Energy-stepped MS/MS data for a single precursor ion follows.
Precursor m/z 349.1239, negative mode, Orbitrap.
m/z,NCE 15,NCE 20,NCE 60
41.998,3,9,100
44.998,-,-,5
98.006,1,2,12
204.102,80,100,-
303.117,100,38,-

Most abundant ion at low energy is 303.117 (C16H19N2O2S-); at high energy it is 41.998 (CNO-).
Q: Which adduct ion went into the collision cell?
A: [M+HCOO]-
Q: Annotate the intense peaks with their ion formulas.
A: 303.117 C16H19N2O2S-; 41.998 CNO-
Q: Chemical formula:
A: C16H20N2O2S
Q: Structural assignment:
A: CC(O)(CCc1ccccc1)CNC(=O)Nc1cccs1
